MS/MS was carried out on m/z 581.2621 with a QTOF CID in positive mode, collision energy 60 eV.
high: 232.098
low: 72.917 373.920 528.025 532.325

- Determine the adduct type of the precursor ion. [2M+H]+
- How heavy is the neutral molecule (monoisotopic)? 290.1267
- Suggest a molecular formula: C15H18N2O4
- Label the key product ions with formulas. 232.098 C13H14NO3+
- What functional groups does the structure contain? carboxylic acid; amide; benzene ring; piperidine
- Structure, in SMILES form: CNC(=O)C1CCCCN1C(=O)c1ccc(C(=O)O)cc1
